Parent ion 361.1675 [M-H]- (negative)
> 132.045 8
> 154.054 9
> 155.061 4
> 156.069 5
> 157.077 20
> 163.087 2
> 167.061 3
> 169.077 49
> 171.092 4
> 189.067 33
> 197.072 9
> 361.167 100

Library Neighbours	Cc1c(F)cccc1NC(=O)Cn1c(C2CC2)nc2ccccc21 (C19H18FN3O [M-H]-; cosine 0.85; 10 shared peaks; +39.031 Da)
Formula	C21H22N4O2
Fragments	197.072 C12H9N2O-, 189.067 C10H9N2O2-, 169.077 C11H9N2-, 157.077 C10H9N2-, 154.054 C10H6N2-
Name	3-[2-(2-cyclopropyl-1H-1,3-benzodiazol-1-yl)acetamido]-N,2-dimethylbenzamide
Smiles	CNC(=O)c1cccc(NC(=O)Cn2c(C3CC3)nc3ccccc32)c1C
Instrument	Bruker timsTOF Pro 2
Collision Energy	20/40/60 eV combined
Ccs	195.8
